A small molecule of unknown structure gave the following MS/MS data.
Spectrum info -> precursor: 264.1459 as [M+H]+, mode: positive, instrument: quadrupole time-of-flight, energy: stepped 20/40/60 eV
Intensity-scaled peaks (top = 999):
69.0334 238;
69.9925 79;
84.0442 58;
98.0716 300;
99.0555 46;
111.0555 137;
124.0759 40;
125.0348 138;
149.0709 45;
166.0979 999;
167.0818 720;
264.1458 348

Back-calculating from [M+H]+, 264.1459 - 1.0073 yields a neutral mass of 263.1386 Da.
Taking C12H17N5O2 from the 8 candidates at 10 ppm (+1.5 ppm error, RDBE 7).
Diagnostic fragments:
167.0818 C8H11N2O2+, loss of C4H7N3
166.0979 C8H12N3O+, loss of C4H6N2O
125.0348 C5H5N2O2+, loss of C7H13N3
98.0716 C4H8N3+, loss of C8H10N2O2
69.0334 C4H5O+, loss of C8H13N5O
Rough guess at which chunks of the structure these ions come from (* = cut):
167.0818 *CC(C)C(=O)Nc1cc(C)on1
166.0979 *C(=O)C(C)Cn1nc(C)nc1C
125.0348 *C(=O)Nc1cc(C)on1
98.0716 *n1nc(C)nc1C
Formula C12H17N5O2 - structure n1c(C)nn(CC(C)C(=O)Nc2cc(C)on2)c1C.
Isomers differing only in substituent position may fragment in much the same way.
